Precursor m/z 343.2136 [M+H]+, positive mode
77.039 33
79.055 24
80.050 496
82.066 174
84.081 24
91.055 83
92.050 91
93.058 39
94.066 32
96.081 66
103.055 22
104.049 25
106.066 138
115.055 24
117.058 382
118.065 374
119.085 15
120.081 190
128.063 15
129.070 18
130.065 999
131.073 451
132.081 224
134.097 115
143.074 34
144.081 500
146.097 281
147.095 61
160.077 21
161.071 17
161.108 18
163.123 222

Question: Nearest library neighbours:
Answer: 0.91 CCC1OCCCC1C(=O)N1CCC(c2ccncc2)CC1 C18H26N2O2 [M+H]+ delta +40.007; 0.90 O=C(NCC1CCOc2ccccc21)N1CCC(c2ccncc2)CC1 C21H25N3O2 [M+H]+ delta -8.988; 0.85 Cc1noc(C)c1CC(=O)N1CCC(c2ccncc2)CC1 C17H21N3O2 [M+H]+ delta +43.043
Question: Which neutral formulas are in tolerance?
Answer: C19H26N4O2 (+2.2 ppm), C9H27FN10OS (-3.2 ppm), C16H30ClF3N2 (+4.0 ppm), C18H30O6 (+6.1 ppm); 33 CHNOPSFCl formulas within 10 ppm
Question: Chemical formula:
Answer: C19H26N4O2
Question: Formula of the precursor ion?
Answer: C19H27N4O2+
Question: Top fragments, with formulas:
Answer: 146.097 C10H12N+; 144.081 C10H10N+; 132.081 C9H10N+; 131.073 C9H9N+; 130.065 C9H8N+; 118.065 C8H8N+; 117.058 C8H7N+; 80.050 C5H6N+
Question: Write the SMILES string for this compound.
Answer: Cc1noc(C)c1C(C)CNC(=O)N1CCC(c2ccncc2)CC1
Question: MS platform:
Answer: Bruker timsTOF Pro 2
Question: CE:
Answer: 60 eV
Question: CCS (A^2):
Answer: 178.8
